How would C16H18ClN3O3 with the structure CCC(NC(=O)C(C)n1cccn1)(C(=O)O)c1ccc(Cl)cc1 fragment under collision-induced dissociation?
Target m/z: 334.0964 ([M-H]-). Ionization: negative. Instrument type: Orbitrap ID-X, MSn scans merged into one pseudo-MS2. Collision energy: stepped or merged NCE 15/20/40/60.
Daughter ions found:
54.0348:73[C3H4N-] 67.0300:487[C3H3N2-] 109.0408:52[C5H5N2O-] 111.0006:36[C6H4Cl-] 136.0515:47[C6H6N3O-] 137.0593:177[C6H7N3O-] 164.9987:46[C8H4ClNO-] 166.0423:51[C9H9ClN-] 194.0377:79[C10H9ClNO-] 222.0690:54[C12H13ClNO-] 261.0674:64 290.1059:999[C15H17ClN3O-]
